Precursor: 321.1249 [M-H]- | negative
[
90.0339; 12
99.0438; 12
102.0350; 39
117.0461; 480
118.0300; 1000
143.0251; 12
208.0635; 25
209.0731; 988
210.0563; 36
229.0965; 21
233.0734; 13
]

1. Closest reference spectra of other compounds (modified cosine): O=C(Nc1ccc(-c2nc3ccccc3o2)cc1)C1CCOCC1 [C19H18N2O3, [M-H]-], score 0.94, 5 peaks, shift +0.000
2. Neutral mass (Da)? 322.1317
3. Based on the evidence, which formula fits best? C19H18N2O3
4. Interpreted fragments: 209.0731 C13H9N2O-, 118.0300 C7H4NO-, 102.0350 C7H4N-
5. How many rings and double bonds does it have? 12
6. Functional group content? amide, benzene ring
7. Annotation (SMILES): O=C(Nc1ccc(-c2nc3ccccc3o2)cc1)C1CCCOC1
8. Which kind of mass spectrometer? Bruker timsTOF Pro 2
9. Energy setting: 60 eV
10. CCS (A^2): 184.4
